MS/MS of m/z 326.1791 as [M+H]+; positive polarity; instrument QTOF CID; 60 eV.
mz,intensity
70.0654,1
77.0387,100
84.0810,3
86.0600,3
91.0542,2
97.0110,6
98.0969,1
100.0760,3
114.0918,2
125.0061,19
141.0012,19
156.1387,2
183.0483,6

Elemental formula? C17H27NO3S. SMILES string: CC(C)(C)C1CN(CCCS(=O)(=O)c2ccccc2)CCO1.
